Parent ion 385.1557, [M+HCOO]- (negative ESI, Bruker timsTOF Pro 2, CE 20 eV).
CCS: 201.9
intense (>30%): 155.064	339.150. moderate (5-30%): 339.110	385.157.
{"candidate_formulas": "C13H18F2N8O (+1.0 ppm), C15H30ClO4P (+1.4 ppm), C15H24N4O3S (+1.7 ppm), C12H22F2N4O5 (+4.9 ppm); 46 CHNOPSFCl formulas within 10 ppm", "formula": "C15H24N4O3S", "neutral_losses": "CH2O2 (formic acid from the adduct) to 339.150", "rdbe": "6", "smiles": "CCc1nc(C(C)NC(=O)NC2CCN(C(=O)OC)CC2)cs1", "name": "methyl 4-({[1-(2-ethyl-1,3-thiazol-4-yl)ethyl]carbamoyl}amino)piperidine-1-carboxylate"}
